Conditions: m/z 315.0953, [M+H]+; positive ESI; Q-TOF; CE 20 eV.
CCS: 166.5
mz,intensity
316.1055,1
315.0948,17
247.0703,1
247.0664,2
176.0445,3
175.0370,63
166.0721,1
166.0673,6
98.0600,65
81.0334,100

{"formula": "C14H13F3N2O3", "smiles": "O=C(NCc1ccc(OC(F)(F)F)cc1)NCc1ccco1", "name": "3-[(furan-2-yl)methyl]-1-{[4-(trifluoromethoxy)phenyl]methyl}urea"}
